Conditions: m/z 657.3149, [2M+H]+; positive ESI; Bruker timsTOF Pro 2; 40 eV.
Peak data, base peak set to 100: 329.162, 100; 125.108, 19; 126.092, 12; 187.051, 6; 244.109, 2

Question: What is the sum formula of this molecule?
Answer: C17H20N4O3
Question: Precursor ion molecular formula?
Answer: C34H41N8O6+
Question: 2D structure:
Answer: Cc1nc2cc(C(=O)NC(C)CN3CCCC3=O)ccc2c(=O)[nH]1
Question: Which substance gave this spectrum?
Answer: 2-methyl-4-oxo-N-[1-(2-oxopyrrolidin-1-yl)propan-2-yl]-3,4-dihydroquinazoline-7-carboxamide
